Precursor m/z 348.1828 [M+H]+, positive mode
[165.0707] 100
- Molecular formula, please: C20H21N5O
- Precursor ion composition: C20H22N5O+
- List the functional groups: tertiary amine; benzene ring; piperazine
- Best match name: 5-{[4-(9H-fluoren-9-yl)piperazin-1-yl]methyl}-2,3-dihydro-1H-1,2,4-triazol-3-one
- Canonical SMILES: O=c1nc(CN2CCN(C3c4ccccc4-c4ccccc43)CC2)[nH][nH]1
- Instrument: Bruker timsTOF Pro 2
- CE: 40 eV
- Collision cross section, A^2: 186.7
